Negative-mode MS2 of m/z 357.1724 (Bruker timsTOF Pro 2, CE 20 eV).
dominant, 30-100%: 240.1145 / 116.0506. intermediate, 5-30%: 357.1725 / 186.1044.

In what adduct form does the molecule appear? [M-H]-. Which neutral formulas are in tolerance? C14H24ClFN8 (+0.1 ppm), C22H22N4O (+0.9 ppm), C19H23FN4O2 (-2.3 ppm), C13H28ClFN4O4 (+3.8 ppm), C16H32F2O2S2 (-4.2 ppm); 59 CHNOPSFCl formulas within 10 ppm. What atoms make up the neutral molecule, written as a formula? C22H22N4O. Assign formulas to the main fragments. 240.1145 C14H14N3O-; 186.1044 C11H12N3-; 116.0506 C8H6N-. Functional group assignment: amide, benzene ring, indole, pyrrolidine, imidazole. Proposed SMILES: O=C(CCn1ccc2ccccc21)N1CCCC1c1nc2ccccc2[nH]1.
